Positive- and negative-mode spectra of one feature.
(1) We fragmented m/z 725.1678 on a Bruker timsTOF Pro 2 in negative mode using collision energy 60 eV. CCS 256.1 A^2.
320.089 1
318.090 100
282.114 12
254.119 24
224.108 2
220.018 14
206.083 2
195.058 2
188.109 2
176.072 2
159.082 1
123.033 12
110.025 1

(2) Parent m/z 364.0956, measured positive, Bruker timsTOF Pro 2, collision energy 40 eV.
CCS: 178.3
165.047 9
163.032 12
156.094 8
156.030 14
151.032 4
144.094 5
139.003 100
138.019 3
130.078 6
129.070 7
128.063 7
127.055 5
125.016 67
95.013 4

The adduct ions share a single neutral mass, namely 363.0875 from 725.1678 as [2M-H]-, 363.0883 from 364.0956 as [M+H]+.
FORMULA: C18H18ClNO5
FRAGMENTS: from the [2M-H]- precursor, 318.090 C17H17ClNO3-; 282.114 C17H16NO3-; 254.119 C16H16NO2-
SMILES: O=C(O)c1ccc(C(=O)NCC2(c3ccccc3Cl)CCOCC2)o1
